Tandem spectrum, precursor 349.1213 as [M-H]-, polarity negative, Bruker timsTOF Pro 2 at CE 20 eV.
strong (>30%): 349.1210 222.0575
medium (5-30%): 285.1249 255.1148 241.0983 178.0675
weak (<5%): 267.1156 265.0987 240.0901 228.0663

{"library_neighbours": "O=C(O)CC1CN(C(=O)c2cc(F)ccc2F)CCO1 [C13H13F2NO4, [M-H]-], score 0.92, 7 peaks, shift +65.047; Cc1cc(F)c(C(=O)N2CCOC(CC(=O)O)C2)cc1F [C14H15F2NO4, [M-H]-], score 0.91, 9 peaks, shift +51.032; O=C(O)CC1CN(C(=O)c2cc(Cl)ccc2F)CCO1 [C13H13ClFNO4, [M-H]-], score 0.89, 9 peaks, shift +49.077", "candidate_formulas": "C17H19FN2O5 (+2.2 ppm), C15H21F3N2O2S (+2.8 ppm), C11H20FN6O4P (+5.2 ppm), C15H27ClN2OS2 (+9.3 ppm); 85 CHNOPSFCl formulas within 10 ppm", "formula": "C17H19FN2O5", "fragments": "285.1249 C16H17N2O3-, 267.1156 C13H16FN2O3-, 265.0987 C16H13N2O2-, 255.1148 C12H16FN2O3-, 241.0983 C14H13N2O2-, 222.0575 C11H9FNO3-, 178.0675 C10H9FNO-", "groups": "carboxylic acid; amide; lactam; benzene ring; morpholine; aryl fluoride", "smiles": "O=C(O)CC1CN(C(=O)c2cc(N3CCCC3=O)ccc2F)CCO1"}
